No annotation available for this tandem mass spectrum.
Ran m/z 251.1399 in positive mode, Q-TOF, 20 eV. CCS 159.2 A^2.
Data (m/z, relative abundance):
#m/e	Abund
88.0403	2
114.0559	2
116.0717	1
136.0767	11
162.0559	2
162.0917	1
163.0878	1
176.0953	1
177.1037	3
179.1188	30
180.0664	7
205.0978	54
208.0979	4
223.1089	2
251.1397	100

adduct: [M+H]+
formula: C13H18N2O3
smiles: O=C(OCC)N1CCN(c2ccccc2O)CC1
name: ethyl 4-(2-hydroxyphenyl)piperazine-1-carboxylate
